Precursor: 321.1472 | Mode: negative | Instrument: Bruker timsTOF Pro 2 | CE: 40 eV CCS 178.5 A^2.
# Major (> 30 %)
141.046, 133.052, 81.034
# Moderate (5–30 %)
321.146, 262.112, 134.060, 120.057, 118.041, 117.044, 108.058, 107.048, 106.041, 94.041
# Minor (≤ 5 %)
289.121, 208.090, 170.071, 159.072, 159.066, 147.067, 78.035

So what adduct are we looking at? [M-H]-
State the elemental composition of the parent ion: C17H17N6O-
Which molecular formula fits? C17H18N6O
Rings/DBs: 12
Can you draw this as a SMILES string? c1cccc2c(C#N)c(CN3CC(OC)CC3c3ncn[nH]3)cn12
